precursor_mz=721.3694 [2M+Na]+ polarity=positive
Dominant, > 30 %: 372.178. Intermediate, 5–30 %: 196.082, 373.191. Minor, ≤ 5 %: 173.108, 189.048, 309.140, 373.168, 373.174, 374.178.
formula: C20H23N5O
groups: aniline nitrogen; urea; benzene ring; pyrazole
smiles: CN(C)c1cccc(CNC(=O)Nc2nn(C)cc2-c2ccccc2)c1
instrument: Bruker timsTOF Pro 2
collision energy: 60 eV
ccs: 269.7
